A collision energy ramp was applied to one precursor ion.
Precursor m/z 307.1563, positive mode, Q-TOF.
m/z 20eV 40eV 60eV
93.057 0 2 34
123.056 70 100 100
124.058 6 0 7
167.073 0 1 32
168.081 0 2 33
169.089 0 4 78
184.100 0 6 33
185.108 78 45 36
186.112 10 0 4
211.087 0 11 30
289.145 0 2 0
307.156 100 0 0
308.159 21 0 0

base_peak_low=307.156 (C18H19N4O+); base_peak_high=123.056 (C6H7N2O+)
{"adduct": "[M+H]+", "fragments": "211.087 C13H11N2O+, 185.108 C12H13N2+, 184.100 C12H12N2+, 169.089 C12H11N+, 168.081 C12H10N+, 167.073 C12H9N+, 123.056 C6H7N2O+, 93.057 C6H7N+", "formula": "C18H18N4O", "smiles": "Cc1[nH]nc(C(=O)Nc2ccc(Cc3ccncc3)cc2)c1C"}
